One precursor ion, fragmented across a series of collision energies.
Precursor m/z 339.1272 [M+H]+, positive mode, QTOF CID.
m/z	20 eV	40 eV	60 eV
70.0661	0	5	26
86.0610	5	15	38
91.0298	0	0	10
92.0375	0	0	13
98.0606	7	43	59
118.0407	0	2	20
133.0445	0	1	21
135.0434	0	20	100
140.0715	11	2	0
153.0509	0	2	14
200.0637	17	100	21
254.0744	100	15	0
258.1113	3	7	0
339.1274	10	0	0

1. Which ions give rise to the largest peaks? 254.0744 C11H10F2N3O2+; 200.0637 C8H8F2N3O+; 98.0606 C5H8NO+; 86.0610 C4H8NO+; 70.0661 C4H8N+
2. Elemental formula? C15H16F2N4O3
3. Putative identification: 1-(2-{3-[2-(2,2-difluoroethoxy)pyridin-3-yl]-1,2,4-oxadiazol-5-yl}ethyl)pyrrolidin-2-one
4. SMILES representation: O=C1CCCN1CCc1nc(-c2cccnc2OCC(F)F)no1
